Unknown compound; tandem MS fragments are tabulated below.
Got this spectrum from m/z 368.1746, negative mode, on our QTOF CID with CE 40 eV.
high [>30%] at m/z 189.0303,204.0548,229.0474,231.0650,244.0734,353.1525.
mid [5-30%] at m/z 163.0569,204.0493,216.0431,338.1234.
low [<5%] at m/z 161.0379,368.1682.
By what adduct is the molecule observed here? [M-H]-. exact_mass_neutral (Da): 369.1801. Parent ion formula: C19H22N5O3-. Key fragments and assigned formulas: 353.1525 C18H19N5O3-; 244.0734 C12H10N3O3-; 216.0431 C10H6N3O3-; 189.0303 C9H5N2O3-. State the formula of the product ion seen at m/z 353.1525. C18H19N5O3-. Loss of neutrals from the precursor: CH3 (a methyl radical) to 353.1525. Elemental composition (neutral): C19H23N5O3. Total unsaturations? 11. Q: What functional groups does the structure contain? methoxy; tertiary amine; benzene ring; piperidine; imidazole; pyrimidine. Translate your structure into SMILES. COc1cc2nc(CN3CCC(c4ncc[nH]4)CC3)[nH]c(=O)c2cc1OC.
